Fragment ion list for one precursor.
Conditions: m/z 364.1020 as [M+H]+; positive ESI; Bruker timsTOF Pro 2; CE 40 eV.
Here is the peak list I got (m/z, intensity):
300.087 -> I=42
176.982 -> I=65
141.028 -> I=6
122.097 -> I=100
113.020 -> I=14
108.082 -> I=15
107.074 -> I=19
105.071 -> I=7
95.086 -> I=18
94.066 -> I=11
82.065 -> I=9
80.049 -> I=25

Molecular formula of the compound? C15H19F2NO5S. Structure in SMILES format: CC(C)(C(=O)O)C1(O)CCN(S(=O)(=O)c2cccc(F)c2F)CC1.
